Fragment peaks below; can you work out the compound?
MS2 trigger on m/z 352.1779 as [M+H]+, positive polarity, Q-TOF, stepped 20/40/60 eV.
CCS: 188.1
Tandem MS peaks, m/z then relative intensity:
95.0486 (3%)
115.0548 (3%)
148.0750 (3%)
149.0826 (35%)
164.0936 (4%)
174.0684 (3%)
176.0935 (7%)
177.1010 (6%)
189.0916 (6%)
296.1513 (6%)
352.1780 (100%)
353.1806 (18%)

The [M+H]+ assignment implies a neutral mass of 352.1779 - 1.0073 = 351.1706 Da.
A 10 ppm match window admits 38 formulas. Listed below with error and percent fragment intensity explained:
C19H21N5O2 +3.1 ppm, 81%
C14H22ClN9 +5.6 ppm, 81%
C18H25NO6 +6.9 ppm, 81%
C19H21N5O2 and C14H22ClN9 explain the fragments about equally well. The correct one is C19H21N5O2 (+3.1 ppm, RDBE 12).
Proposed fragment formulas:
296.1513 C16H18N5O+, loss of C3H4O
189.0916 C12H13O2+, loss of C7H9N5
176.0935 C8H10N5+, loss of C11H12O2
164.0936 C7H10N5+, loss of C12H12O2
149.0826 C7H9N4+, loss of C12H13NO2
Structure: C1CCN(c2ccc3nnc(CC)n3n2)C1c1ccc2c(c1)OCCO2 (C19H21N5O2).
Record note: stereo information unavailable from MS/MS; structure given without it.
